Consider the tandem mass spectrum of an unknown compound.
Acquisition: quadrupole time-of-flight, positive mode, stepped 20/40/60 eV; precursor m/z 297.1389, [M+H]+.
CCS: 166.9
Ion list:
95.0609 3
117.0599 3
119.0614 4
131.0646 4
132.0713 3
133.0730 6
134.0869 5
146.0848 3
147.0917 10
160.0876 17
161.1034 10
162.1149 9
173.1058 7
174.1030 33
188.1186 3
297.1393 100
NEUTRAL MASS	296.1307
PRECURSOR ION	C13H21N4O2S+
FORMULA	C13H20N4O2S
SMILES	CN(C)S(=O)(=O)N1C2C=C(c3ccnn3C)CC1CC2
NAME	N,N-dimethyl-3-(1-methyl-1H-pyrazol-5-yl)-8-azabicyclo[3.2.1]oct-2-ene-8-sulfonamide
